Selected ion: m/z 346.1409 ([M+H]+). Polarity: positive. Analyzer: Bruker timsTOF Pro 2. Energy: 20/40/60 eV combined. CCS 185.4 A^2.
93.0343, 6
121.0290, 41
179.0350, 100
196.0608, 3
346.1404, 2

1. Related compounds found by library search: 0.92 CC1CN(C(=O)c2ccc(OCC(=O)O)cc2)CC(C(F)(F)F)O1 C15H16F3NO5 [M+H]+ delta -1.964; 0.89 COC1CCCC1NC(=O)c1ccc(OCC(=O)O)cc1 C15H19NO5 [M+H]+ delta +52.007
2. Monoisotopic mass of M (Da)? 345.1325
3. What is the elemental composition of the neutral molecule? C17H19N3O5
4. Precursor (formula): C17H20N3O5+
5. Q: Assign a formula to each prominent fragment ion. 196.0608 C9H10NO4+; 179.0350 C9H7O4+; 121.0290 C7H5O2+; 93.0343 C6H5O+
6. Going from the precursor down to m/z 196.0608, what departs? C8H10N2O
7. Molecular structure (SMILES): Cc1nc(C2(NC(=O)c3ccc(OCC(=O)O)cc3)CCCC2)no1
